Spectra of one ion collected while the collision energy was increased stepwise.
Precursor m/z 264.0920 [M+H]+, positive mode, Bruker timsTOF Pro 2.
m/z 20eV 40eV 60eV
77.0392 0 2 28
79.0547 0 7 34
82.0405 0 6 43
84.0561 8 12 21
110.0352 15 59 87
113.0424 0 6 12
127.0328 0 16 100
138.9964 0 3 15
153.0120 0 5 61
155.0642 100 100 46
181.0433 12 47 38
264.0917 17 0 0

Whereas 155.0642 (C7H11N2S+) is the most intense fragment under gentle conditions, 127.0328 (C5H7N2S+) prevails under harsh ones.
formula: C11H13N5OS
smiles: c1(NC(=O)Nc2ccn[nH]2)nc2c(s1)CCCC2
